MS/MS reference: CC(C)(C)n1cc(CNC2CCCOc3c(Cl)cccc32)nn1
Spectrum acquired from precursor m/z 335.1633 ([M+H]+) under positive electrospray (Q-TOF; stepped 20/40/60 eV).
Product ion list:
pic 99.0670 intensité 918; pic 125.0157 intensité 287
pic 131.0494 intensité 267; pic 145.0654 intensité 453
pic 146.0731 intensité 799; pic 155.1297 intensité 1000
pic 181.0424 intensité 895
